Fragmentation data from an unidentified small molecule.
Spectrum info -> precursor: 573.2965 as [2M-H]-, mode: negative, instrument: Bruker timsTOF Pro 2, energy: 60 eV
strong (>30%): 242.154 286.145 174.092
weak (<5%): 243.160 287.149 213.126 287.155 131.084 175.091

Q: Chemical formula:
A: C17H21NO3
Q: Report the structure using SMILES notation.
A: CC1(C(=O)O)CCN(C(=O)c2ccc3c(c2)CCCC3)C1
